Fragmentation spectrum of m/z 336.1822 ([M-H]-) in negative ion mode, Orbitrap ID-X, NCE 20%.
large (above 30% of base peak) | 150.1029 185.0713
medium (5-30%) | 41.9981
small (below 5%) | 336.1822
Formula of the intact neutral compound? C19H23N5O. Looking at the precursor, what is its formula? C19H22N5O-. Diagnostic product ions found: 41.9981 = cyanate. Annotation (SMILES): c1cnc(C2CCCCN2C(=O)NCCc2c[nH]c3ccccc23)[nH]1. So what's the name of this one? 2-(1H-imidazol-2-yl)-N-[2-(1H-indol-3-yl)ethyl]piperidine-1-carboxamide.
